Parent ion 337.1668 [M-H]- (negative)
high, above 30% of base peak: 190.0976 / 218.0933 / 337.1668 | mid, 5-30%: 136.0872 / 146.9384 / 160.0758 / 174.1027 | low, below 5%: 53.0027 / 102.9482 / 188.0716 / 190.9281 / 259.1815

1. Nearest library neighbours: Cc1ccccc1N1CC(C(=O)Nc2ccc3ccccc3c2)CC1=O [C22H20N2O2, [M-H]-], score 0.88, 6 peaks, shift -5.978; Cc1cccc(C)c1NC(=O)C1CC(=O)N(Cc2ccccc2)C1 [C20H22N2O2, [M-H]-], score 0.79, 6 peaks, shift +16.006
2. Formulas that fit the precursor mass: C15H27FO7 (0.0 ppm), C19H22N4O2 (-0.6 ppm), C10H24FN8O2P (-0.9 ppm); 19 CHNOPSFCl formulas within 5 ppm
3. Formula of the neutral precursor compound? C19H22N4O2
4. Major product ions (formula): 218.0933 C11H12N3O2-, 190.0976 C10H12N3O-, 188.0716 C11H10NO2-, 174.1027 C10H12N3-, 160.0758 C10H10NO-, 136.0872 C7H10N3-
5. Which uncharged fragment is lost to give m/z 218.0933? C8H9N
6. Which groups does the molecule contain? amide; lactam; benzene ring; pyrazole
7. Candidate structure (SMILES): Cc1ccc(N2CC(C(=O)Nc3c4c(nn3C)CCC4)CC2=O)cc1
8. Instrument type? Orbitrap ID-X
9. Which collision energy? NCE 20/30/60 merged
